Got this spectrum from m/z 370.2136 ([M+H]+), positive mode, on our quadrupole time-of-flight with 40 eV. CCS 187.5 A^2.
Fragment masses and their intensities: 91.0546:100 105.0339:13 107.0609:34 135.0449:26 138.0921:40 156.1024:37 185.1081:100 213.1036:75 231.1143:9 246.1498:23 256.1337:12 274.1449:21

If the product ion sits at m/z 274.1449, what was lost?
C5H8N2
Elemental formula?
C21H27N3O3
Rings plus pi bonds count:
10
Functional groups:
carboxylic acid, amide, benzene ring, piperidine, pyrazole
Can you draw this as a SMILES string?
Cc1cc(C)n(Cc2ccc(C(=O)N3CCCCC3CCC(=O)O)cc2)n1
